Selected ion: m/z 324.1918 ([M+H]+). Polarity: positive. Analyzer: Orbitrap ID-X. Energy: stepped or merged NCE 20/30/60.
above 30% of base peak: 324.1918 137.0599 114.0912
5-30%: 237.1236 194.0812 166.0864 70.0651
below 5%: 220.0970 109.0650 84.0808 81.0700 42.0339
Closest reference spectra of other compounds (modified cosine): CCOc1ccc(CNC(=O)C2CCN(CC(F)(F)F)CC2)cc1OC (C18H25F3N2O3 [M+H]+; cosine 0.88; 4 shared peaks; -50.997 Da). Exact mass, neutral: 323.1845. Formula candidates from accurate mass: C16H25N3O4 (+0.1 ppm), C14H27F2N3OS (+0.7 ppm), C17H26FN3S (+4.3 ppm); 12 CHNOPSFCl formulas within 5 ppm. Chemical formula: C16H25N3O4. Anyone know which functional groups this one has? amide; methoxy; secondary amine; tertiary amine; benzene ring; morpholine. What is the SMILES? COc1cccc(CNCCN2CCOCC2)c1OCC(N)=O.
